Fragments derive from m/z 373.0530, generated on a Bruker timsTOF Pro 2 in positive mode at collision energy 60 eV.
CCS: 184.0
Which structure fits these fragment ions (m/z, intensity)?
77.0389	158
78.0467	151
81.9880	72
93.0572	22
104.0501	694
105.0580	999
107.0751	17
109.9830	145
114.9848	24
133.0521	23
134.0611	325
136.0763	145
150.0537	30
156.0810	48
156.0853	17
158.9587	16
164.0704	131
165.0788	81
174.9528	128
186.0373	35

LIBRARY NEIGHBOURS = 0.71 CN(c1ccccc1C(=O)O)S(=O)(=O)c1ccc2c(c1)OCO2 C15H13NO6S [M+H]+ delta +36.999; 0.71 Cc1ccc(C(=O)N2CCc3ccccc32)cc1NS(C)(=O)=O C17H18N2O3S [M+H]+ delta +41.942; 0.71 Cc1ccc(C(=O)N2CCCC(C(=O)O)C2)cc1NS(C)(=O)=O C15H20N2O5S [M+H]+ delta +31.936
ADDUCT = [M+NH4]+
NEUTRAL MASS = 355.0184
FORMULA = C14H13NO6S2
FRAGMENTS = 134.0611 C8H8NO+; 109.9830 C5H2OS+; 105.0580 C7H7N+; 104.0501 C7H6N+; 77.0389 C6H5+
RDBE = 9
GROUPS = carboxylic acid, ester, methoxy, aniline nitrogen, sulfonamide, benzene ring, thiophene
SMILES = O(C)C(=O)c1ccc(C)c(NS(=O)(=O)c2cc(C(=O)O)cs2)c1
